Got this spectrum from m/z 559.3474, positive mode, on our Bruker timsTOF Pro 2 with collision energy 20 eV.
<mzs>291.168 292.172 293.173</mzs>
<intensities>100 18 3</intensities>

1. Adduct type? [2M+Na]+
2. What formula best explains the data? C14H24N2O3
3. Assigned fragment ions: 291.168 C14H24N2NaO3+
